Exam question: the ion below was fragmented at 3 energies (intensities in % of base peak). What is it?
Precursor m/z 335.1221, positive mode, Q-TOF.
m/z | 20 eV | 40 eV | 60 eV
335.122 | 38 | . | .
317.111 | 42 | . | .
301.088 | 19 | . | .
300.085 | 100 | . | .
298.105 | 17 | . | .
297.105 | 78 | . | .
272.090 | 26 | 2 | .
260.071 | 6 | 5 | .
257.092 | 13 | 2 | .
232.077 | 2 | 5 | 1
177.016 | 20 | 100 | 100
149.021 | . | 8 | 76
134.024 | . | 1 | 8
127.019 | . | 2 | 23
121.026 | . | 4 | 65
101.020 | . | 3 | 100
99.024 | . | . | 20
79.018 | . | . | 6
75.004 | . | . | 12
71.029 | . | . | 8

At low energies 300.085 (C14H13F3NO3+) dominates the spectrum; 101.020 (C5H3F2+) does so at high energies.
- Adduct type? [M+H]+
- Assign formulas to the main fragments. 317.111 C14H16F3N2O3+; 300.085 C14H13F3NO3+; 297.105 C14H15F2N2O3+; 272.090 C13H13F3NO2+; 177.016 C7H4F3O2+; 149.021 C6H4F3O+; 121.026 C5H4F3+; 101.020 C5H3F2+
- Which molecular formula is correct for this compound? C14H17F3N2O4
- Structure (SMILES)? FC(F)(F)c1oc(C)cc1C(=O)N1CCCC(O)(CC(N)=O)C1
